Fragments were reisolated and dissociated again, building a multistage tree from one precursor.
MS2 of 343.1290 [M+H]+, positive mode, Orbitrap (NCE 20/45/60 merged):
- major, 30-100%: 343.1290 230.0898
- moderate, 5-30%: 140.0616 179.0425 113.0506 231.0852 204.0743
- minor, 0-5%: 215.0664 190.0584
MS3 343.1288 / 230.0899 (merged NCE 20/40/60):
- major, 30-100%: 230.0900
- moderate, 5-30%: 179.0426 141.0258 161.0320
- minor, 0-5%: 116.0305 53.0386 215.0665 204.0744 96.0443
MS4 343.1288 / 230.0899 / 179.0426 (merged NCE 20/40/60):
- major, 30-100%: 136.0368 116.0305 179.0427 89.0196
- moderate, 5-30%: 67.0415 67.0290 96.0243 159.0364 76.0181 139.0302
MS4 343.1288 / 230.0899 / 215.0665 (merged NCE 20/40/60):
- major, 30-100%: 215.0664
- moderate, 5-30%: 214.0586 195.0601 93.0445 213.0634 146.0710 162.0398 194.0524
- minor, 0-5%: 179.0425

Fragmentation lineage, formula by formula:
C14H15F4N6+, minus C4H4FN3 gives C10H11F3N3+, minus CH6FN gives C9H5F2N2+
C14H15F4N6+, minus C4H4FN3 gives C10H11F3N3+, minus CH3 gives C9H8F3N3+
Molecular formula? C14H14F4N6. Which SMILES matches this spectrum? Cc1cc(C(F)(F)F)nc(N2CCN(c3ncncc3F)CC2)n1.
